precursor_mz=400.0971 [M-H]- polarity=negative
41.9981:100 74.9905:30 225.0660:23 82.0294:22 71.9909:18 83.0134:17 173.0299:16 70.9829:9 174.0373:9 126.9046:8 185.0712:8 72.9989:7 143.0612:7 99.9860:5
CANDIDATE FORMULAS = C19H19N3O5S (-0.4 ppm), C10H18F6N5O3P (-1.9 ppm), C16H20FN3O6S (-3.3 ppm), C24H16FNO4 (-4.9 ppm); 89 CHNOPSFCl formulas within 5 ppm
FORMULA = C19H19N3O5S
FRAGMENTS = 225.0660 C13H9N2O2-; 82.0294 C4H4NO-; 41.9981 CNO-
DIAGNOSTIC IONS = 41.9981 = cyanate
RDBE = 12
NAME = oxacillin
SMILES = OC(=O)C1N2C(=O)C(NC(=O)c3c(-c4ccccc4)noc3C)C2SC1(C)C
INSTRUMENT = Orbitrap ID-X
COLLISION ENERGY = NCE 60%
